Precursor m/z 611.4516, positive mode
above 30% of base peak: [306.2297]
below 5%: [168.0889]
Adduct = [2M+H]+
Neutral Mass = 305.2216
Formula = C16H27N5O
Fragments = 306.2297 C16H28N5O+, 168.0889 C6H10N5O+
Groups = amide; pyrrolidine
Smiles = CCCC1(CCC)CCCN1C(=O)c1nc2n(n1)CCCN2
Instrument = Bruker timsTOF Pro 2
Collision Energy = 40 eV
Ccs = 256.2
